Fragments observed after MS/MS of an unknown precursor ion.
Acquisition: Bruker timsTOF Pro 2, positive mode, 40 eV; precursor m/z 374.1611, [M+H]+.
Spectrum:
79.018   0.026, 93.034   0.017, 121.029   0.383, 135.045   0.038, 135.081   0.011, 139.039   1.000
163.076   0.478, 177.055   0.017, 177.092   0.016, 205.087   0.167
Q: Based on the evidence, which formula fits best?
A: C20H23NO6
Q: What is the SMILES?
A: Cc1oc(CN(C)C(=O)CCc2ccc3c(c2)OCCCO3)cc1C(=O)O
